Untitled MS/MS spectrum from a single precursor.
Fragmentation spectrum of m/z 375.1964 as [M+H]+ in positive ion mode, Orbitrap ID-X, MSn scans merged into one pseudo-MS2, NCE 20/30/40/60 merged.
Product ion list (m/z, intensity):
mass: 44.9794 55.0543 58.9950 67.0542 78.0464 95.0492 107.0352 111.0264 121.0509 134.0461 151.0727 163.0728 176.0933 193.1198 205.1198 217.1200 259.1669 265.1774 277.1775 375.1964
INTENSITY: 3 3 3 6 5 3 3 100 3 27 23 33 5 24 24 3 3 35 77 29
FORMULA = C18H26N6OS
NAME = GV-58
SMILES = CCCn1cnc2c(NCc3ccc(C)s3)nc(NC(CC)CO)nc21
